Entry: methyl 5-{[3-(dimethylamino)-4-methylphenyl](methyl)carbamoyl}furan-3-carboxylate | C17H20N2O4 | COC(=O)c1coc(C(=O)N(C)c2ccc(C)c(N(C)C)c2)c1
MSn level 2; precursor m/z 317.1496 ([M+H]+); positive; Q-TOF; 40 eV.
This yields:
mz: 214.1107, int: 100 <C13H14N2O+>
mz: 242.1050, int: 46 <C14H14N2O2+>
mz: 166.0504, int: 41 <C8H8NO3+>
mz: 227.0823, int: 41
mz: 199.0872, int: 35
mz: 241.0977, int: 33 <C14H13N2O2+>
mz: 186.1156, int: 15
mz: 213.1030, int: 9 <C13H13N2O+>
